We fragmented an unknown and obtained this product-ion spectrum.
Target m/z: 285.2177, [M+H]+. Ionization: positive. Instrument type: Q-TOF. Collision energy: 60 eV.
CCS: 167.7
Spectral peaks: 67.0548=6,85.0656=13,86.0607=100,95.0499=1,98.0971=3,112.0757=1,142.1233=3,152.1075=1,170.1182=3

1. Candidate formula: C15H28N2O3
2. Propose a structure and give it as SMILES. CN(CCN1CCOC(C)(C)C1)C(=O)C1(O)CCCC1
